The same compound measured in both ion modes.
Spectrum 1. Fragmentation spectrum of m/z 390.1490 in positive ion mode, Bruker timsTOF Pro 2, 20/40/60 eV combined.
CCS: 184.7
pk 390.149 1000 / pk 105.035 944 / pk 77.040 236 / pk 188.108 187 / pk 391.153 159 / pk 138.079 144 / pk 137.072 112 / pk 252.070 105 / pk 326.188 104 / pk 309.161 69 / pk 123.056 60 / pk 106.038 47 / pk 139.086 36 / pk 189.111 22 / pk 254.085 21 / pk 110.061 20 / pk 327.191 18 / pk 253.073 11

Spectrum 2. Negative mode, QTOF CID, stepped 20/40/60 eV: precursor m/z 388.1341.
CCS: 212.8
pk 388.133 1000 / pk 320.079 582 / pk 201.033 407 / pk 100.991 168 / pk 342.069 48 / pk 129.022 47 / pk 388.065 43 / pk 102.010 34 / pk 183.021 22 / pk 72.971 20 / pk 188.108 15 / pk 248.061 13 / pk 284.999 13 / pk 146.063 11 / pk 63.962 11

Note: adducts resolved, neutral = 389.1417 from 390.1490 as [M+H]+; 389.1414 from 388.1341 as [M-H]-.
Question: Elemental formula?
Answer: C19H23N3O4S
Question: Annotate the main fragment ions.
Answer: from the [M-H]- precursor, 342.069 C17H14N2O4S-, 201.033 C7H9N2O3S-
Question: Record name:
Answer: 1-benzoyl-N-[(2-methoxypyridin-4-yl)methyl]piperidine-3-sulfonamide
Question: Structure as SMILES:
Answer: COc1cc(CNS(=O)(=O)C2CCCN(C(=O)c3ccccc3)C2)ccn1
